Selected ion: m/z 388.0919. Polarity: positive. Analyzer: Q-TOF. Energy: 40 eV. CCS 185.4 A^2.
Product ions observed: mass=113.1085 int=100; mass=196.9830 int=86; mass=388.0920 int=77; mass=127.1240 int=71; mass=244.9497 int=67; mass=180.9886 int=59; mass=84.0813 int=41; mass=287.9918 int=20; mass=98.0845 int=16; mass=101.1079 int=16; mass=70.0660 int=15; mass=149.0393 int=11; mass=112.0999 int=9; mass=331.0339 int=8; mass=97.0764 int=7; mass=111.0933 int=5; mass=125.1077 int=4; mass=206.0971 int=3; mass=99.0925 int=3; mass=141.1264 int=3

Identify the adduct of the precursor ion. [M+H]+
Calculated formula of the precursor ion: C16H23ClN3O2S2+
What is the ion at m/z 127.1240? C7H15N2+
Anyone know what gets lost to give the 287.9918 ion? C5H12N2
Top-ranked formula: C16H22ClN3O2S2
How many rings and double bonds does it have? 7
Structure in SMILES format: Cc1sc2ccc(Cl)cc2c1S(=O)(=O)NCCN1CCN(C)CC1
Annotated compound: 5-chloro-2-methyl-N-[2-(4-methylpiperazin-1-yl)ethyl]-1-benzothiophene-3-sulfonamide
